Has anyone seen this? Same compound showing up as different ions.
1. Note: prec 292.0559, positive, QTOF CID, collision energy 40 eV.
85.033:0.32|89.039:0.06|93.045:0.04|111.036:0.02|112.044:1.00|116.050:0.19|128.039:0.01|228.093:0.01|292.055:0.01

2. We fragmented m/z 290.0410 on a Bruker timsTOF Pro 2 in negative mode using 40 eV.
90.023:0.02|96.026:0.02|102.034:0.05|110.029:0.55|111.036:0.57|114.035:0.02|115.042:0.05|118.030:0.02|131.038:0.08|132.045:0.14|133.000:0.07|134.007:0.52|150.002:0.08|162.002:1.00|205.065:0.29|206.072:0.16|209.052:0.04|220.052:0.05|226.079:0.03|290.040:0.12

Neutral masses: 291.0486 from 292.0559 as [M+H]+, 291.0483 from 290.0410 as [M-H]-.
Give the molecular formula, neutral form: C13H10FN3O2S
Write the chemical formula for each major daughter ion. from the [M+H]+ precursor, 116.050 C8H6N+; 93.045 C5H5N2+; 89.039 C7H5+
Any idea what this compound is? 5-cyano-N-(3-fluoropyridin-4-yl)-2-methylbenzene-1-sulfonamide
Can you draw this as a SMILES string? Cc1ccc(C#N)cc1S(=O)(=O)Nc1ccncc1F
